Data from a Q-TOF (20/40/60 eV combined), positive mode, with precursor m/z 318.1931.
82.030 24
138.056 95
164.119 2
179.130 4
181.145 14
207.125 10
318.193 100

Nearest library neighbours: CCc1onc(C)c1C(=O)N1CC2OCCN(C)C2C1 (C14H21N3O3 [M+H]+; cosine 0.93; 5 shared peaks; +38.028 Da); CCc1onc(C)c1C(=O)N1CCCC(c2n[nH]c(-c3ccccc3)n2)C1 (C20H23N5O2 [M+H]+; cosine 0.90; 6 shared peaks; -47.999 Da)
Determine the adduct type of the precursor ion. [M+H]+
Predicted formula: C16H23N5O2
Precursor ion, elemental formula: C16H24N5O2+
Product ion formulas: 207.125 C10H15N4O+, 181.145 C9H17N4+, 179.130 C9H15N4+, 138.056 C7H8NO2+, 82.030 C4H4NO+
Inferred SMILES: CCc1nc(C2CCN(C(=O)c3c(C)noc3CC)CC2)n[nH]1
